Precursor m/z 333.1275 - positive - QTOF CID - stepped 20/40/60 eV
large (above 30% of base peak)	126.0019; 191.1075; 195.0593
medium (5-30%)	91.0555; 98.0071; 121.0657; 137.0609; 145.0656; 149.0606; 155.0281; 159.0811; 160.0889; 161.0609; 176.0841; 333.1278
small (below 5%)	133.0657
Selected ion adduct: [M+H]+. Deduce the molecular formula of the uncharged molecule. C17H20N2O3S. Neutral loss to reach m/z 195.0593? C8H10O2. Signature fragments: 91.0555 = benzyl/tropylium. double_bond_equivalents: 9. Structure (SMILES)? COc1ccc(OC)c(C2CCCN2C(=O)c2csc(C)n2)c1.
